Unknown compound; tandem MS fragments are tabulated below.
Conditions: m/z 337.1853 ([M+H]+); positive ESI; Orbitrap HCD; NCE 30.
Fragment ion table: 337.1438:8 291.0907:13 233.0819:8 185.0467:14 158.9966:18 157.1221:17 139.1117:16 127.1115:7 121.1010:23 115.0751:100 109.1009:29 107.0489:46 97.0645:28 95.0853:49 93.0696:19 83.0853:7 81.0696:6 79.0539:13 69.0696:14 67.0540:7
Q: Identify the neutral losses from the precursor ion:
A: C6H12O6 (a hexose) to 157.1221
Q: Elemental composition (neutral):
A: C15H28O8
Q: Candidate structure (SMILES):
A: C(O)C(C=C)C(CCO)CCOC1OC(CO)C(O)C(O)C1O
